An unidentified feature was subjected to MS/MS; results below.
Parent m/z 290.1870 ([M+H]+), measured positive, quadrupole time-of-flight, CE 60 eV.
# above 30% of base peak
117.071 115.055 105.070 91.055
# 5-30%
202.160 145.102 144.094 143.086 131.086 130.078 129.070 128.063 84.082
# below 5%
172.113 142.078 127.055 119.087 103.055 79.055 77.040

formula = C16H23N3O2
rdbe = 7
groups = amide, tertiary amine, urea, benzene ring, piperidine
smiles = Cc1ccccc1C1CCN(C(C)C(=O)NC(N)=O)CC1
